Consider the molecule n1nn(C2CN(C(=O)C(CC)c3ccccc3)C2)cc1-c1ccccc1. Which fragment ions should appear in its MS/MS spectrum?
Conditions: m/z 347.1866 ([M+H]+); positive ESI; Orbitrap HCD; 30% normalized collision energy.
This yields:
56.049 999 C3H6N+
119.085 741 C9H11+
145.101 439
146.071 251 C8H8N3+
91.054 177 C7H7+
201.113 170 C11H13N4+
347.186 104 C21H23N4O+
172.112 36 C12H14N+
